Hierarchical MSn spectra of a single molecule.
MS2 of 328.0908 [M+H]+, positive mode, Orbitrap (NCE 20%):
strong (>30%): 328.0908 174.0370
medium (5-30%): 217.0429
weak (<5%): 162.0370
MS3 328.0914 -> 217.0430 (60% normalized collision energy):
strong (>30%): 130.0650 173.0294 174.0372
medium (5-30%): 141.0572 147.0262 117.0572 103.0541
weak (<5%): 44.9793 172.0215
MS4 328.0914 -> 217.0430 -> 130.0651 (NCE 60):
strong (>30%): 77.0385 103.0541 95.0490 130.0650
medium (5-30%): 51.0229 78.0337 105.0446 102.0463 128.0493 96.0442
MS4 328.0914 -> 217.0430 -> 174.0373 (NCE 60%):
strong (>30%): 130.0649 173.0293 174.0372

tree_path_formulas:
C17H15FN3OS+ -(C6H6FN)-> C11H9N2OS+ -(CHNO)-> C10H8NS+
Formula	C17H14FN3OS
Smiles	c1(-c2ncccc2CNC(=O)Nc2ccccc2F)cccs1
